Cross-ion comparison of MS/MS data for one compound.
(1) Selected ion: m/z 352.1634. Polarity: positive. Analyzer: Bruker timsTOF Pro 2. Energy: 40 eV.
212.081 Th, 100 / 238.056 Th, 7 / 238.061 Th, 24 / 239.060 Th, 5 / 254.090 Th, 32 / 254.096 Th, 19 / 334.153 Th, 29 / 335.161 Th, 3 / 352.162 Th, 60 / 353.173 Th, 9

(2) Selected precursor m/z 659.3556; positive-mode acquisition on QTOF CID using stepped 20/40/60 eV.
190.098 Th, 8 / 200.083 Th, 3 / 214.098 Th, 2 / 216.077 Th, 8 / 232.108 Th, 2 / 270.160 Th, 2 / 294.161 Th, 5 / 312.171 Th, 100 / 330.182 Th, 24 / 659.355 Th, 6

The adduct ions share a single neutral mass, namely 329.1742 from 352.1634 as [M+Na]+; 329.1742 from 659.3556 as [2M+H]+.
Which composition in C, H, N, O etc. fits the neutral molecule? C18H23N3O3. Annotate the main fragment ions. from the [2M+H]+ precursor, 330.182 C18H24N3O3+, 312.171 C18H22N3O2+, 294.161 C18H20N3O+, 216.077 C11H10N3O2+, 190.098 C10H12N3O+. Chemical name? 2-(1-hydroxycyclohexyl)-N-[3-(5-methyl-2-oxo-2,3-dihydro-1H-imidazol-1-yl)phenyl]acetamide. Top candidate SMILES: Cc1c[nH]c(=O)n1-c1cccc(NC(=O)CC2(O)CCCCC2)c1.
